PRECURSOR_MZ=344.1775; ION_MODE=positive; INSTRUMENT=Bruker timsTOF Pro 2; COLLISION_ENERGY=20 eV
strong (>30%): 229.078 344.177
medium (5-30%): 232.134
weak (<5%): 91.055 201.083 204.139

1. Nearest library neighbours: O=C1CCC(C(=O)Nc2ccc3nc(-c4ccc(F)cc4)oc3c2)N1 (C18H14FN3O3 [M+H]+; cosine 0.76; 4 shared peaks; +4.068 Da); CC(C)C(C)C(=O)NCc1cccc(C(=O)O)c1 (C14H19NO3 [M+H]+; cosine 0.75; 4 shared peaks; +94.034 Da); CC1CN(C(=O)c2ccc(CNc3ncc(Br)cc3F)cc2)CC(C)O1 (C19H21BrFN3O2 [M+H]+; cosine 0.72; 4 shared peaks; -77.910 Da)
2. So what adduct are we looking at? [M+H]+
3. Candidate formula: C19H22FN3O2
4. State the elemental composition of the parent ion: C19H23FN3O2+
5. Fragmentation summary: 232.134 C14H18NO2+, 229.078 C13H10FN2O+
6. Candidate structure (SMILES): CC1CN(C(=O)c2ccc(CNc3ccc(F)cn3)cc2)CC(C)O1
